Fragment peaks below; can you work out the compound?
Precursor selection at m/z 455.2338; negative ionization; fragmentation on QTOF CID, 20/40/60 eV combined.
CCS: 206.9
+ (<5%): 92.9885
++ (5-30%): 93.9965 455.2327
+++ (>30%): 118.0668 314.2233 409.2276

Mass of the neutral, [M+HCOO]- basis: 455.2338 - 44.9982 = 410.2356 Da
Taking C20H34N4O3S from the 62 candidates at 10 ppm (+1.1 ppm error, RDBE 6).
The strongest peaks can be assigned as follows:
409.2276 C20H33N4O3S-, loss of formic acid from the adduct (CH2O2)
314.2233 C19H28N3O-, loss of C2H7NO4S
118.0668 C8H8N-, loss of C13H27N3O5S
93.9965 CH4NO2S-, loss of C20H31N3O3
Portions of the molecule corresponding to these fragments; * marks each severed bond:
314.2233 *Cc1ccc(CNC(=O)NCC2(N(C)C)CCCCCC2)cc1
118.0668 *Cc1ccc(CN*)cc1
93.9965 *S(=O)(=O)NC
Our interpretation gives 1-{[1-(dimethylamino)cycloheptyl]methyl}-3-({4-[(methylsulfamoyl)methyl]phenyl}methyl)urea (C20H34N4O3S): CNS(=O)(=O)Cc1ccc(CNC(=O)NCC2(N(C)C)CCCCCC2)cc1
